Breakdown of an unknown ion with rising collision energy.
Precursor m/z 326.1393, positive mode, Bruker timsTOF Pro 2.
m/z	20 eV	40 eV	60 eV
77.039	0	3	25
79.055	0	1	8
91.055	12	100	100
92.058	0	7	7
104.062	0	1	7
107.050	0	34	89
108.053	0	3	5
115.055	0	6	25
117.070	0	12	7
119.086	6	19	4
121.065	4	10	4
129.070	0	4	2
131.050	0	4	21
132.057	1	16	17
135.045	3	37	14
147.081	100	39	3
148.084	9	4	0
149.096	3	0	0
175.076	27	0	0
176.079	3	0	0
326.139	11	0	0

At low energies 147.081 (C10H11O+) dominates the spectrum; 91.055 (C7H7+) does so at high energies.
1. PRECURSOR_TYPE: [M+H]+
2. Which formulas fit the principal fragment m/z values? 175.076 C11H11O2+, 147.081 C10H11O+, 135.045 C8H7O2+, 132.057 C9H8O+, 131.050 C9H7O+, 121.065 C8H9O+, 119.086 C9H11+, 117.070 C9H9+
3. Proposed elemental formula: C19H19NO4
4. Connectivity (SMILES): c1cc(C(=O)O)ccc1CNC(=O)C1(c2ccccc2OC)CC1
